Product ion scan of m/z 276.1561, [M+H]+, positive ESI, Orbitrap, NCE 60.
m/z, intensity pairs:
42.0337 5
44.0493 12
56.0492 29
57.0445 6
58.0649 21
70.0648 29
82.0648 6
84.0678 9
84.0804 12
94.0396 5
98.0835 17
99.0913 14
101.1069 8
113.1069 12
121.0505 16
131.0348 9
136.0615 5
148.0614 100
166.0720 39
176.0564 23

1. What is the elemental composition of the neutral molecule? C12H17N7O
2. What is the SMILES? CC1CNCCN1C(=O)Cn1cnc2c(N)ncnc21
